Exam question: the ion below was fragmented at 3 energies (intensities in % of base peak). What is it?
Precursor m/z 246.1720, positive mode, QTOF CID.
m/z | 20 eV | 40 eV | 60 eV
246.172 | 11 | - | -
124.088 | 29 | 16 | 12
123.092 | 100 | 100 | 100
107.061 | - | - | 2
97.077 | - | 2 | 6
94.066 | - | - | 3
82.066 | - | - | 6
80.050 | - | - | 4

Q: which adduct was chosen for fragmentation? [M+H]+
Assigned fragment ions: 124.088 C6H10N3+, 123.092 C7H11N2+
From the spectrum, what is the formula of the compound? C13H19N5
SMILES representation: c1(C)cnc(C)c(NCc2c(C)nn(C)c2C)n1
Compound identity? 3,6-dimethyl-N-[(1,3,5-trimethyl-1H-pyrazol-4-yl)methyl]pyrazin-2-amine
